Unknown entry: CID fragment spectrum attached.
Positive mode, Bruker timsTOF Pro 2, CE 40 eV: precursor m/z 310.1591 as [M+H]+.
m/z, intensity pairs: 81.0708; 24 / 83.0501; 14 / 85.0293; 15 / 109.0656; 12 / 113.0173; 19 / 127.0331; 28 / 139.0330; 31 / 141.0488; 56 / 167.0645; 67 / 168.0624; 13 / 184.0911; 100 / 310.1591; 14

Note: [M+H]+ assumed; M = 310.1591 - 1.0073 = 309.1518 Da.
25 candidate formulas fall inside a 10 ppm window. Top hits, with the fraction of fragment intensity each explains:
C15H23N3O2S +2.3 ppm, 82%
C8H20FN9OS +7.3 ppm, 82%
C10H21F2N7S -9.4 ppm, 79%
Fragment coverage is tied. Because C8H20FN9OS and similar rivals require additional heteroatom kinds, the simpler C15H23N3O2S is chosen (+2.3 ppm; RDBE 6).
Explaining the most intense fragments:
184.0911 C8H14N3S+, loss of C7H10O2
167.0645 C8H11N2S+, loss of C7H13NO2
141.0488 C6H9N2S+, loss of C9H15NO2
139.0330 C6H7N2S+, loss of C9H17NO2
127.0331 C5H7N2S+, loss of C10H17NO2
Cleaved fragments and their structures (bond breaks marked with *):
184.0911 *N1CCCN(c2nccs2)CC1
167.0645 *CCCN(CC*)c1nccs1
Annotation: O=C(CC1CCCOC1)N1CCCN(c2nccs2)CC1, C15H23N3O2S
